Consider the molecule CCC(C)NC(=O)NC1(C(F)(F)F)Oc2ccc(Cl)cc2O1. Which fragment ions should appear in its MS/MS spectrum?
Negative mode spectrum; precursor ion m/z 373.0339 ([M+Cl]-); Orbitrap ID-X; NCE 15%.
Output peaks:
HIGH, above 30% of base peak at m/z 142.990 / 337.057 [C13H13ClF3N2O3-].
MID, 5-30% at m/z 178.948.
LOW, below 5% at m/z 189.066 / 219.077.
